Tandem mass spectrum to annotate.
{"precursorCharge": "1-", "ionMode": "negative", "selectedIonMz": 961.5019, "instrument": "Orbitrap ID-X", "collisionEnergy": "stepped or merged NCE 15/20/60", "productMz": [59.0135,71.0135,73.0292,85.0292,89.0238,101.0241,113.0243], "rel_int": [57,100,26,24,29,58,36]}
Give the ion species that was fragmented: [M+HCOO]-
Give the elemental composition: C46H76O18
Structure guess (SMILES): CC(C)=C(C)CC(OC1OC(CO)C(O)C(O)C1O)C(C)C1CCC2C3CC=C4CC(OC5OC(COC6OC(CO)C(O)C(O)C6O)C(O)C(O)C5O)CC(O)C4(C)C3CCC12C
Structure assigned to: challenge-130
